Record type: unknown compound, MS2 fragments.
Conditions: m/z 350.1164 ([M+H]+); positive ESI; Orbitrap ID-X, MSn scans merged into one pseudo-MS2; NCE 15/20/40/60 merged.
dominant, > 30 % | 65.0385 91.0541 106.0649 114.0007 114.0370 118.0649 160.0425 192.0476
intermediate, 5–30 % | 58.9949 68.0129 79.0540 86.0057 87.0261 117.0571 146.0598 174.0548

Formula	C16H19N3O4S
Smiles	CC1(C)SC2C(NC(=O)C(N)c3ccccc3)C(=O)N2C1C(=O)O
Name	Ampicillin
